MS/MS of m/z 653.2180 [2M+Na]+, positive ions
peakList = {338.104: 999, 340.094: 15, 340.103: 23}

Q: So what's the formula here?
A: C14H21NO5S
Q: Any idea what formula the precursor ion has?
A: C28H42N2NaO10S2+
Q: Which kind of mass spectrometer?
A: Bruker timsTOF Pro 2
Q: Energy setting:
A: 20 eV
Q: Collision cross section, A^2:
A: 253.5
